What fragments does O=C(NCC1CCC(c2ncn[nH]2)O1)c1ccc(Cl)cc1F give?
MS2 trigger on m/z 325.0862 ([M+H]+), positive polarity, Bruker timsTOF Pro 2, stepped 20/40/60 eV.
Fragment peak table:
156.9863 999 C7H3ClFO+
325.0868 897 C14H15ClFN4O2+
134.0719 252
128.9905 224 C6H3ClF+
152.0825 193
307.0759 166 C14H13ClFN4O+
98.0355 75
108.0563 66
108.9843 45 C6H2Cl+
122.0717 39 C6H8N3+
96.0561 23 C4H6N3+
124.0876 20
174.0123 20 C7H6ClFNO+
